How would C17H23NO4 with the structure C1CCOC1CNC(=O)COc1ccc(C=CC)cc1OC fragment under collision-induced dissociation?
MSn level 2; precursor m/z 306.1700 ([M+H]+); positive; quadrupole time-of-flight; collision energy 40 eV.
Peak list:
MZ=84.0578 rel=10, MZ=85.0651 rel=5, MZ=91.0552 rel=10, MZ=100.0765 rel=5, MZ=103.0549 rel=6, MZ=104.0626 rel=13, MZ=107.0499 rel=32, MZ=115.0549 rel=7, MZ=117.0705 rel=12, MZ=121.0655 rel=15, MZ=131.0498 rel=15, MZ=132.0575 rel=12, MZ=133.0649 rel=10, MZ=135.0815 rel=5, MZ=145.0654 rel=8, MZ=147.0811 rel=12, MZ=149.0606 rel=30, MZ=162.0681 rel=100, MZ=164.0837 rel=44, MZ=177.0917 rel=14
CCS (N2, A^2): 175.2
